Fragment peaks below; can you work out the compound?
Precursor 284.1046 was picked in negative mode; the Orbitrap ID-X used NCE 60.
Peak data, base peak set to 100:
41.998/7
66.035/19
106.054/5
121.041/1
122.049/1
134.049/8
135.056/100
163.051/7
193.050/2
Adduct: [M-H]-
Formula: C15H15N3O3
Smiles: O=C(NOCc1ccccc1)c1cnc(C2CC2)[nH]c1=O
